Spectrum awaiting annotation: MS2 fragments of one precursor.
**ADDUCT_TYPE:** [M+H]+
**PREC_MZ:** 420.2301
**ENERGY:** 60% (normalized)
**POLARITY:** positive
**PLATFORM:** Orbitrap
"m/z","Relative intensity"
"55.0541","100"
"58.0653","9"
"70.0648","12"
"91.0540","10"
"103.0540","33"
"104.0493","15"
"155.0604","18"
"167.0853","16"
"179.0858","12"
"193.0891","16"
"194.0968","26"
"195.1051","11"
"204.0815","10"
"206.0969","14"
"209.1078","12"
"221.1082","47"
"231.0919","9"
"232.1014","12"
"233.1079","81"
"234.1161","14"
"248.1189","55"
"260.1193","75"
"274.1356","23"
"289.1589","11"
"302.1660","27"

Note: [M+H]+ assumed; M = 420.2301 - 1.0073 = 419.2228 Da.
Mass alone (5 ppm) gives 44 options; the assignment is C25H29N3O3, error +4.6 ppm, RDBE 13.
Key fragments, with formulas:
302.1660 C20H20N3+, loss of C5H10O3
274.1356 C18H16N3+, loss of C7H14O3
260.1193 C17H14N3+, loss of C8H16O3
248.1189 C16H14N3+, loss of C9H16O3
233.1079 C16H13N2+, loss of C9H17NO3
221.1082 C15H13N2+, loss of C10H17NO3
55.0541 C4H7+, loss of C21H23N3O3
Bond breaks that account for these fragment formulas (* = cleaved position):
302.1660 *CN(c1cnc(-c2ccccc2)c(-c2ccccc2)n1)C(C)C
260.1193 *CN(*)c1cnc(-c2ccccc2)c(-c2ccccc2)n1
248.1189 *N(*)c1cnc(-c2ccccc2)c(-c2ccccc2)n1
233.1079 *c1cnc(-c2ccccc2)c(-c2ccccc2)n1
What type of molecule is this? Amines
Identified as C(OCCCCN(c1cnc(-c2ccccc2)c(-c2ccccc2)n1)C(C)C)C(=O)O (molecular formula C25H29N3O3).
Remember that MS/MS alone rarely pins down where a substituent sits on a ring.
